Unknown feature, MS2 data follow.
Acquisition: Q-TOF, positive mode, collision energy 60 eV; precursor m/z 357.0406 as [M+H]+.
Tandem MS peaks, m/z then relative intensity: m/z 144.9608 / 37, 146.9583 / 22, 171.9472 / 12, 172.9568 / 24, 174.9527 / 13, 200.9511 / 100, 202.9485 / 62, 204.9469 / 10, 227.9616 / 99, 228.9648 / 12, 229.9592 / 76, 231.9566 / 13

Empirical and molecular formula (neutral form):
C15H14Cl2N2O4
Structure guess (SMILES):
O=C(CN1C(=O)c2cc(Cl)c(Cl)cc2C1=O)NCC1CCOC1
